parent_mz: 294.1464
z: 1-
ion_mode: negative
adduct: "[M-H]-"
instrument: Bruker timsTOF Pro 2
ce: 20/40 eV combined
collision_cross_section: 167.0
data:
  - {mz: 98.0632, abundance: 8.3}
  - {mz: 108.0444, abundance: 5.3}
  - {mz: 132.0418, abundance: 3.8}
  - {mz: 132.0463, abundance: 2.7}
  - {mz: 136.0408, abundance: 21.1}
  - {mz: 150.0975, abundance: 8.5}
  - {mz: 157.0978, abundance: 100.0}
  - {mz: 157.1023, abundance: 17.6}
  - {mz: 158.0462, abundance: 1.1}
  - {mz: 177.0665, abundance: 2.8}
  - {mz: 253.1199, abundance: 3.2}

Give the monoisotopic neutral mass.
295.1532
What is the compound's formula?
C14H21N3O4
Ion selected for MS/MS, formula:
C14H20N3O4-
Fragmentation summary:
253.1199 C12H17N2O4-, 157.0978 C7H13N2O2-, 136.0408 C7H6NO2-, 108.0444 C6H6NO-, 98.0632 C5H8NO-
SMILES:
COCC1(C(N)=O)CCCN1C(=O)Cc1c(C)noc1C
